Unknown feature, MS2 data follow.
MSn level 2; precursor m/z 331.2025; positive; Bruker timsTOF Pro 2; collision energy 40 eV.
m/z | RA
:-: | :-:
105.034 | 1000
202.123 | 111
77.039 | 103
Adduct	[M+H]+
Diagnostic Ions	105.034 = benzoyl; 77.039 = phenyl
Formula	C19H26N2O3
Groups	amide; alcohol; benzene ring; piperidine
Smiles	CCC1(O)CN(C(=O)C2(C)CCCN(C(=O)c3ccccc3)C2)C1
